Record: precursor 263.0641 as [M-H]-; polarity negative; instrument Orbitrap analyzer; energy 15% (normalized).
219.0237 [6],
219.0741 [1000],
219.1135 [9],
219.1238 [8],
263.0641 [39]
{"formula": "C10H11F3N2O3", "fragments": "219.0741 C9H10F3N2O-", "neutral_losses": "CO2 (carbon dioxide) to 219.0741", "rdbe": "5", "groups": "carboxylic acid, pyrazole, trifluoromethyl", "smiles": "O=C(O)c1cnn(C2CCCOC2)c1C(F)(F)F"}
